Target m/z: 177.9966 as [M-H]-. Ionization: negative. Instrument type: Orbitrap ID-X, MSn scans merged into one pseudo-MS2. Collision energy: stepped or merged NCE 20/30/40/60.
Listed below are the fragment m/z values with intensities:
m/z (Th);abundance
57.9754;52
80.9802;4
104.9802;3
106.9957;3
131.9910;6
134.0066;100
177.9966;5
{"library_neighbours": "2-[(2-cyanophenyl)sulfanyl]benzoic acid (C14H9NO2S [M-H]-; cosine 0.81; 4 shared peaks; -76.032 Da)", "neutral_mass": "179.0041", "formula": "C8H5NO2S", "smiles": "O=C(O)c1ccc2cnsc2c1"}
